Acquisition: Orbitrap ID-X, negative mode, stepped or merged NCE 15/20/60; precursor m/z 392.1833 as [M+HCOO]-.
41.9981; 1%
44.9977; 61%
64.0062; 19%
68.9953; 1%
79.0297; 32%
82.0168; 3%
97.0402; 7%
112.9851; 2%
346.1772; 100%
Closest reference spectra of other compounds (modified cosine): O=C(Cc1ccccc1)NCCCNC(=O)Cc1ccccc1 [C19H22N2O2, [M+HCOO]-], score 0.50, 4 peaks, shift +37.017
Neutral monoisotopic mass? 347.1845
Chemical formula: C18H25N3O4
Can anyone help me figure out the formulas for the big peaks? 346.1772 C18H24N3O4-, 79.0297 C4H3N2-, 64.0062 C3N2-
Inferred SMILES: CCCCOc1ccc(C(C)NC(=O)c2cc(=O)[nH]n2C)cc1OC
